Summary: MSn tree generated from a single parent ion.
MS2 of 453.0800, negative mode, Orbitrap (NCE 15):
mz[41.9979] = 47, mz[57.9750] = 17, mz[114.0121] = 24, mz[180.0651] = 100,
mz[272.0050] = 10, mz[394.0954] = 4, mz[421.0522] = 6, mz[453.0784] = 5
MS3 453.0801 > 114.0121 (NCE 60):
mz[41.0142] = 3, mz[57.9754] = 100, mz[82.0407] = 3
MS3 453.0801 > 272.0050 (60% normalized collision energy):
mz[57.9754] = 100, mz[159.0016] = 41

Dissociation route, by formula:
C20H17N6O3S2- -(C12H15N6O2S2)-> C8H2O-
Question: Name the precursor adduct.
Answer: [M-H]-
Question: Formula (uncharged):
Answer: C20H18N6O3S2
Question: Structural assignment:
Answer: COc1cccc(OC)c1C(=O)NC(=S)Nc1cccc(-c2nn3c(C)nnc3s2)c1
